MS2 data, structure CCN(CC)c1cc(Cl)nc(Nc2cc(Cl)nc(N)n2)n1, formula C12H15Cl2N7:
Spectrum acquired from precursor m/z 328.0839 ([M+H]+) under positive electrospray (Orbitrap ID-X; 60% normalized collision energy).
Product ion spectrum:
67.029 54
68.049 14
78.034 6
94.040 51 C4H4N3+
95.060 100
96.044 6
103.006 17
120.056 8 C6H6N3+
123.092 30
128.001 27 C4H3ClN3+
131.037 7
142.042 10
148.087 6 C8H10N3+
156.032 30 C6H7ClN3+
170.023 56
184.064 23 C8H11ClN3+
198.054 29
202.074 34
226.085 64
250.085 30
